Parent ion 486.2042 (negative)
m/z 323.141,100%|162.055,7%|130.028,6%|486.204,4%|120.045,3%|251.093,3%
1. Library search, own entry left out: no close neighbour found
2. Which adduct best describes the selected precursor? [M-H]-
3. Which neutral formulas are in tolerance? C19H35ClF5NO5 (-1.9 ppm), C17H35Cl2F4N5O2 (+2.2 ppm), C26H26FN7O2 (-3.5 ppm); 111 CHNOPSFCl formulas within 5 ppm
4. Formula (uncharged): C26H26FN7O2
5. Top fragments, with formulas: 323.141 C17H16FN6-, 251.093 C14H11N4O-, 162.055 C9H8NO2-, 120.045 C7H6NO-
6. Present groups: amide, tertiary amine, aniline nitrogen, benzene ring, piperazine, pyrimidine, aryl fluoride
7. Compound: Avitinib
8. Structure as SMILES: n1c(Nc2ccc(N3CCN(C)CC3)c(F)c2)nc(Oc2cccc(NC(=O)C=C)c2)c2cc[nH]c12
9. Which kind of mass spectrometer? Orbitrap ID-X
10. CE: 45% (normalized)
